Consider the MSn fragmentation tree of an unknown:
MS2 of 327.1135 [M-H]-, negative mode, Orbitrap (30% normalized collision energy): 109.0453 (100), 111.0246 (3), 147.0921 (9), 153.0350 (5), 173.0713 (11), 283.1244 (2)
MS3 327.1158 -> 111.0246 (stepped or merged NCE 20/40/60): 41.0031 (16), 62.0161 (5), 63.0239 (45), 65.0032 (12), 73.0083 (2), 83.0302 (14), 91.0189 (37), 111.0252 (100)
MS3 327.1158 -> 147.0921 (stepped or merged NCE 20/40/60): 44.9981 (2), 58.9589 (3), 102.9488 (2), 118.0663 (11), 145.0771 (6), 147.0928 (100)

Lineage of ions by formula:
C18H16FN2O3- -(C9H13FN2O3)-> C9H3-
C18H16FN2O3- -(C9H5FO3)-> C9H11N2-
formula	C18H17FN2O3
smiles	c1(C(=O)O)ccc(CNC(=O)Cc2ccc(F)cc2)nc1C1CC1
